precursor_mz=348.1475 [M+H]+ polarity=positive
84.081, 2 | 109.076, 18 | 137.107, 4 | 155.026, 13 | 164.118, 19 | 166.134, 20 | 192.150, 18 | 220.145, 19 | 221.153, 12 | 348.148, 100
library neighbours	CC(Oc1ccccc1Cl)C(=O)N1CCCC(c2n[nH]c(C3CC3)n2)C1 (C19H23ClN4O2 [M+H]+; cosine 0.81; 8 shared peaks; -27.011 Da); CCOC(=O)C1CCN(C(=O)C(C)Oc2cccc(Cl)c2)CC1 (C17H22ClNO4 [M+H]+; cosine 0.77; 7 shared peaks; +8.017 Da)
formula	C18H22ClN3O2
fragments	220.145 C12H18N3O+, 166.134 C9H16N3+, 164.118 C9H14N3+
groups	amide, benzene ring, piperidine, pyrazole, aryl chloride
smiles	Clc1ccccc1OC(C)C(=O)N1CCC(c2ccnn2C)CC1
instrument	Orbitrap ID-X
collision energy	NCE 20
